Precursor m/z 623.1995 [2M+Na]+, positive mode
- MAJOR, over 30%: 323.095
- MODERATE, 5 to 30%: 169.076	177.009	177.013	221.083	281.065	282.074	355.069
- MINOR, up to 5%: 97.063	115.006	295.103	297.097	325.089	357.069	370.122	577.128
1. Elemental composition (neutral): C15H16N4OS
2. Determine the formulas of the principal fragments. 323.095 C15H16N4NaOS+; 177.009 C6H6N2NaOS+
3. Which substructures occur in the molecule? nitrile, urea, benzene ring, thiazole
4. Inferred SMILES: Cc1csc(CNC(=O)NC(C)c2ccc(C#N)cc2)n1
5. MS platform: Bruker timsTOF Pro 2
6. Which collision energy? 20/40/60 eV combined
7. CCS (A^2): 235.5
